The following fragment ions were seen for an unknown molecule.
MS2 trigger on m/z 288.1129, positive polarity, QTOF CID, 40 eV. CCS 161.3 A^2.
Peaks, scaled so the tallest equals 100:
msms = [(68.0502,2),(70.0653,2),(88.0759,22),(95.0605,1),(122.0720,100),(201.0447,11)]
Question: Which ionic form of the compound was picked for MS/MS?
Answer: [M+H]+
Question: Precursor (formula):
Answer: C10H18N5O3S+
Question: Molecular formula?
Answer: C10H17N5O3S
Question: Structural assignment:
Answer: O=S(=O)(NC1CCCn2ncnc21)N1CCOCC1
